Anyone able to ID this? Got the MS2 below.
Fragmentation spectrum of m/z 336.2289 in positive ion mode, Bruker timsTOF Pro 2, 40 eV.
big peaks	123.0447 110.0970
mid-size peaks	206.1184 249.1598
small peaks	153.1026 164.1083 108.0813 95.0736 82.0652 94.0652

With [M+H]+ as the ion type, we get M = 336.2289 - 1.0073 = 335.2216.
16 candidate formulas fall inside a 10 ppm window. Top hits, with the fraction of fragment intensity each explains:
C11H29N9OS +0.1 ppm, 99%
C18H29N3O3 +2.2 ppm, 100%
C13H30ClN7O +4.7 ppm, 95%
C11H26FN9O2 +6.8 ppm, 38%
C13H27F2N7O -8.6 ppm, 32%
Fragment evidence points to C18H29N3O3; deviation +2.2 ppm, 6 rings plus double bonds.
My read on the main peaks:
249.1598 C14H21N2O2+, loss of morpholine (C4H9NO)
206.1184 C12H16NO2+, loss of C6H14N2O
123.0447 C7H7O2+, loss of C11H23N3O
110.0970 C7H12N+, loss of C11H18N2O3
Which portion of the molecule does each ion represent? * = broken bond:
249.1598 *C1(CNC(=O)c2oc(C)cc2C)CCN(C)CC1
123.0447 *C(=O)c1oc(C)cc1C
110.0970 *CC1(*)CCN(C)CC1
Assigned: 3,5-dimethyl-N-{[1-methyl-4-(morpholin-4-yl)piperidin-4-yl]methyl}furan-2-carboxamide / C18H29N3O3 / Cc1cc(C)c(C(=O)NCC2(N3CCOCC3)CCN(C)CC2)o1
